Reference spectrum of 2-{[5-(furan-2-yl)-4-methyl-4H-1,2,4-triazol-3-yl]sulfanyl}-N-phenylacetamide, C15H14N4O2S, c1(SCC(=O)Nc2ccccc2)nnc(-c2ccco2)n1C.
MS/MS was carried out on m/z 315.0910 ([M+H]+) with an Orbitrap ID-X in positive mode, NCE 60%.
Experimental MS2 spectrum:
# S (above 30% of base peak)
108.0439, 121.0391, 94.0283
# M (5-30%)
106.0647 [C7H8N+], 180.0223 [C7H6N3OS+], 95.0122, 182.0377 [C7H8N3OS+], 149.0339
